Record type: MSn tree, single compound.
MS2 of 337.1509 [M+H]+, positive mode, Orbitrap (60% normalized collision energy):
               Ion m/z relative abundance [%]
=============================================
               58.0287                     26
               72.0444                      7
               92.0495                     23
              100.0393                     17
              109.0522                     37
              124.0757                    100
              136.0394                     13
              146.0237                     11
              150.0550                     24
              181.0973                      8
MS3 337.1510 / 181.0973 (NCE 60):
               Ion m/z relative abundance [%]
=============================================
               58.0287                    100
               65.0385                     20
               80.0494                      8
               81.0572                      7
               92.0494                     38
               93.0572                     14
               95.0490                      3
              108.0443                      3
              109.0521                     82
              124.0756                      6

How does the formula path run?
C15H21N4O5+, minus C6H8N2O3 gives C9H13N2O2+
formula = C15H20N4O5
smiles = CNC(=O)c1ccc(OC)c(NC(=O)CNC(=O)CNC(C)=O)c1
